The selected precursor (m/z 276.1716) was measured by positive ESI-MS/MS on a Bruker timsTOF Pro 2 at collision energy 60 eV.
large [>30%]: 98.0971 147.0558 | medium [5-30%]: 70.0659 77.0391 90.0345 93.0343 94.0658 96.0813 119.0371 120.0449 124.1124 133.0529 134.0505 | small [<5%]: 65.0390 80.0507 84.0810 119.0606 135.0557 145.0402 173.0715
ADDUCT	[M+H]+
NEUTRAL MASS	275.1634
PRECURSOR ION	C15H22N3O2+
FRAGMENTS	147.0558 C8H7N2O+; 124.1124 C8H14N+; 120.0449 C7H6NO+; 98.0971 C6H12N+; 96.0813 C6H10N+; 94.0658 C6H8N+; 77.0391 C6H5+; 70.0659 C4H8N+
DIAGNOSTIC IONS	84.0810 = tetrahydropyridinium (piperidine type), 77.0391 = phenyl
FORMULA	C15H21N3O2
RDBE	7
GROUPS	alcohol; tertiary amine; aniline nitrogen; benzene ring; piperidine
SMILES	OC(CNc1nc2ccccc2o1)CN1CCCCC1
